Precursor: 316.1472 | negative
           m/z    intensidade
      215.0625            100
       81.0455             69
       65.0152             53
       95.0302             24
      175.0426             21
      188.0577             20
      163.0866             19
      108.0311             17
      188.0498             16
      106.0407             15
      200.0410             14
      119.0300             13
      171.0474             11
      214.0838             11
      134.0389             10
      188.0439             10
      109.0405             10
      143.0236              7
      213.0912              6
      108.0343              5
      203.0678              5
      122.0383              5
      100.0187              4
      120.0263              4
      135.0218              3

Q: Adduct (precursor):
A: [M-H]-
Q: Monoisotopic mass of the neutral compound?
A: 317.1540
Q: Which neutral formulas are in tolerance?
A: C9H22ClF2N7O (+0.7 ppm), C12H23F4N3S (-1.3 ppm), C17H20FN3O2 (+1.6 ppm), C12H20F5N3O (+5.7 ppm); 29 CHNOPSFCl formulas within 10 ppm
Q: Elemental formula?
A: C17H20FN3O2
Q: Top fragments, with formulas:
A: 215.0625 C12H8FN2O-, 188.0577 C10H8N2O2-, 163.0866 C9H11N2O-, 119.0300 C8H4F-, 108.0311 C5H4N2O-, 106.0407 C5H4N3-, 95.0302 C6H4F-, 81.0455 C4H5N2-
Q: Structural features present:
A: amide; benzene ring; pyrazole; aryl fluoride
Q: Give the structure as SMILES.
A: Cc1cc(C(=O)N(Cc2ccc(F)cc2)C2CCOCC2)[nH]n1
Q: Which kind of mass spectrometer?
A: Bruker timsTOF Pro 2
Q: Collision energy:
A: 60 eV
Q: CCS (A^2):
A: 179.1
